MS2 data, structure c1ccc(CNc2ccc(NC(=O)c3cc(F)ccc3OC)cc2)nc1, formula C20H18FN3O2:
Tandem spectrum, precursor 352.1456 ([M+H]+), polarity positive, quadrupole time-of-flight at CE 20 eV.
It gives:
**s [30-100%]** 260.096, 352.146
**m [5-30%]** 153.035, 334.136
**w [0-5%]** 243.094
